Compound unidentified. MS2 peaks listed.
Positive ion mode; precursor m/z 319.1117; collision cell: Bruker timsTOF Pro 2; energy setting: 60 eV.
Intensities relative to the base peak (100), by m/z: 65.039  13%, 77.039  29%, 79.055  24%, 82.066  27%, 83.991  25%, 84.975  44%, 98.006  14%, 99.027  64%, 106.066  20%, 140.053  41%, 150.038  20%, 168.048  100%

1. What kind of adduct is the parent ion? [M+H]+
2. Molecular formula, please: C16H18N2O3S
3. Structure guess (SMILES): CC(C)Cc1nc(C(=O)Nc2cccc(CC(=O)O)c2)cs1
4. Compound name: 2-{3-[2-(2-methylpropyl)-1,3-thiazole-4-amido]phenyl}acetic acid
